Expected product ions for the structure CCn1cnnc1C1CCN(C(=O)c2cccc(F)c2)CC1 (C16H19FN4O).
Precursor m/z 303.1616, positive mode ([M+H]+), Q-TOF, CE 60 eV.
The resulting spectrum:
strong [above 30% of base peak]: 95.0299
medium [5-30%]: 74.0153	75.0232	123.0249
CCS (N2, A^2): 169.3
